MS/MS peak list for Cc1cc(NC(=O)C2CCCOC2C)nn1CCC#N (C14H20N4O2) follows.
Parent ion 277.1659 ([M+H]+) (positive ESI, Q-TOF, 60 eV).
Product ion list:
M [5-30%]	77.039 [C6H5+]	94.053 [C5H6N2+]	97.064 [C6H9O+]	108.056 [C5H6N3+]
S [above 30% of base peak]	79.054 [C6H7+]	81.044 [C4H5N2+]	81.070 [C6H9+]	96.055 [C4H6N3+]	98.072 [C4H8N3+]	110.072 [C5H8N3+]	124.051 [C5H6N3O+]	134.072 [C7H8N3+]
